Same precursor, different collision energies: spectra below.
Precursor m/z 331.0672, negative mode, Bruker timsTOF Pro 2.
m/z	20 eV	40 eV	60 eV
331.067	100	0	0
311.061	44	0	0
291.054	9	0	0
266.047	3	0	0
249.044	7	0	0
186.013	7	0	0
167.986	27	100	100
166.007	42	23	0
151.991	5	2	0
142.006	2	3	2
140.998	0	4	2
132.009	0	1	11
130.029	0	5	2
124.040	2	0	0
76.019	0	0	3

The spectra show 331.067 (C14H14ClF2N2O3-) as the strongest signal at low energy, with 167.986 (C7H3ClNO2-) taking its place at high energy.
Adduct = [M-H]-
Formula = C14H15ClF2N2O3
Smiles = O=C1CCCC(C(=O)Nc2cccc(Cl)c2OCC(F)F)N1
